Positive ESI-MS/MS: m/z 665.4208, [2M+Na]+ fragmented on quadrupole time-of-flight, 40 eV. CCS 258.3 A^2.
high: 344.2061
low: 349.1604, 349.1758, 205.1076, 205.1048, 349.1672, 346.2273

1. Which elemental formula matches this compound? C16H27N5O2
2. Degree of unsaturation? 6
3. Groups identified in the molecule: methoxy, urea, pyrrolidine
4. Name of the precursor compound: (2S,4R)-N-[(1S)-1-cyclopentylethyl]-4-methoxy-2-(4-methyl-4H-1,2,4-triazol-3-yl)pyrrolidine-1-carboxamide
5. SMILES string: COC1CC(c2nncn2C)N(C(=O)NC(C)C2CCCC2)C1
